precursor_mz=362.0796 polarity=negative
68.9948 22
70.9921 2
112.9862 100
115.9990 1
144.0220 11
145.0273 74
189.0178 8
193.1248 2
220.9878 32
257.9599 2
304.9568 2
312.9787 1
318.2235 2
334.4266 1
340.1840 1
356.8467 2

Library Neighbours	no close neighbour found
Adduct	[M-H]-
Neutral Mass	363.0864
Candidate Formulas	C14H16F3N3O3S (+1.2 ppm), C12H18F4NO5P (+2.8 ppm), C12H21F3NO4PS (-3.4 ppm); 114 CHNOPSFCl formulas within 10 ppm
Formula	C14H16F3N3O3S
Precursor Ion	C14H15F3N3O3S-
Groups	sulfone; alcohol; benzene ring; trifluoromethyl
Smiles	CCCn1c(CO)nnc1S(=O)(=O)Cc1ccccc1C(F)(F)F
Name	(4-propyl-5-{[2-(trifluoromethyl)phenyl]methanesulfonyl}-4H-1,2,4-triazol-3-yl)methanol
Instrument	Bruker timsTOF Pro 2
Collision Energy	40 eV
Ccs	177.5
